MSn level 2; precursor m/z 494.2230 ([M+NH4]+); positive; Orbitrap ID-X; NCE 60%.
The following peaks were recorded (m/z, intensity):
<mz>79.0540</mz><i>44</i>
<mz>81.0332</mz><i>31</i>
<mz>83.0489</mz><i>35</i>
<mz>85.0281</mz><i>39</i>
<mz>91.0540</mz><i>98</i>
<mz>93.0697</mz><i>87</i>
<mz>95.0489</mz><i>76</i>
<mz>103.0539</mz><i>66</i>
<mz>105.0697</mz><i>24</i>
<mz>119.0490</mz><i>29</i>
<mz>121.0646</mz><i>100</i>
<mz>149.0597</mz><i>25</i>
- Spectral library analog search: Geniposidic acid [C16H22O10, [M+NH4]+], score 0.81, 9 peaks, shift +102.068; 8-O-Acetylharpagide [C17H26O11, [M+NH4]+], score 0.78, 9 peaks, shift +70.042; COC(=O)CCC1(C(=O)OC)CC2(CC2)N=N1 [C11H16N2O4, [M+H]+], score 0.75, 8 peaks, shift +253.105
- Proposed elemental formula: C21H32O12
- Assign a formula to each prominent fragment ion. 121.0646 C8H9O+; 103.0539 C8H7+; 95.0489 C6H7O+; 93.0697 C7H9+; 91.0540 C7H7+; 85.0281 C4H5O2+; 83.0489 C5H7O+; 79.0540 C6H7+
- What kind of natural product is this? Terpenoids; Monoterpenoids; Iridoids monoterpenoids
- Substructures: ester; alcohol; glycoside; epoxide
- Translate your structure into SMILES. CC(C)CC(=O)OC1OC=C(COC2OC(CO)C(O)C(O)C2O)C2C3OC3C(O)(CO)C12
- Which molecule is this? Kanokoside A
- Has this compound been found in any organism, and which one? Valeriana officinalis, Valeriana fauriei
